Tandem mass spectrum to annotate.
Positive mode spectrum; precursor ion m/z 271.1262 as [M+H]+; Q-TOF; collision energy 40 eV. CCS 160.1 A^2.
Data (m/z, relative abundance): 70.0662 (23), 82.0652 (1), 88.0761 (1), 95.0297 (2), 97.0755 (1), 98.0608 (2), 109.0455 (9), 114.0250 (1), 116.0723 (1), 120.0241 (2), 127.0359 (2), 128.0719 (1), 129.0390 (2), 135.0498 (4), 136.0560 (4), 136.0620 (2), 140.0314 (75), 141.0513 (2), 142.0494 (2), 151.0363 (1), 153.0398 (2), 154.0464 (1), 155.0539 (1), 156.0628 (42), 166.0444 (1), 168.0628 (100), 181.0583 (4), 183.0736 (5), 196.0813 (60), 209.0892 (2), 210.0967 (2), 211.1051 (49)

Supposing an [M+H]+ ion, M works out to 271.1262 - 1.0073 = 270.1189 Da.
22 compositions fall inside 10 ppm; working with C13H16F2N2O2 (+3.5 ppm; RDBE 6).
Assign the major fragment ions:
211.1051 C11H13F2N2+, loss of acetic acid (C2H4O2)
196.0813 C10H10F2N2+, loss of C3H7O2
168.0628 C9H8F2N+, loss of C4H9NO2
156.0628 C8H8F2N+, loss of C5H9NO2
140.0314 C7H4F2N+, loss of C6H13NO2
Assigned: 3-[4-(2,5-difluorophenyl)piperazin-1-yl]propanoic acid / C13H16F2N2O2 / O=C(O)CCN1CCN(c2cc(F)ccc2F)CC1
